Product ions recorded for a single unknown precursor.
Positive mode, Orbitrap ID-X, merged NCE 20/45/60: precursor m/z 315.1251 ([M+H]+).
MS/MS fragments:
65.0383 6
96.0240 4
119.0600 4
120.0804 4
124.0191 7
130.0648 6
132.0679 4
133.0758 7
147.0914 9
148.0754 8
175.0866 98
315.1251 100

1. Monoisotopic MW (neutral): 314.1179
2. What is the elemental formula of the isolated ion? C16H16FN4O2+
3. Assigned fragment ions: 175.0866 C10H11N2O+, 147.0914 C9H11N2+, 133.0758 C8H9N2+, 132.0679 C8H8N2+, 130.0648 C9H8N+, 124.0191 C6H3FNO+, 119.0600 C7H7N2+, 96.0240 C5H3FN+
4. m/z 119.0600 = C7H7N2+
5. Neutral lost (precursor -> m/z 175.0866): C6H5FN2O
6. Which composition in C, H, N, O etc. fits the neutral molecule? C16H15FN4O2
7. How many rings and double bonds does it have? 11
8. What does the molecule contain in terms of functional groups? amide, lactam, pyridine, aryl fluoride
9. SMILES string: O=C(NCc1cncc(N2CCCC2=O)c1)c1cncc(F)c1
10. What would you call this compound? 5-fluoro-N-{[5-(2-oxopyrrolidin-1-yl)pyridin-3-yl]methyl}pyridine-3-carboxamide
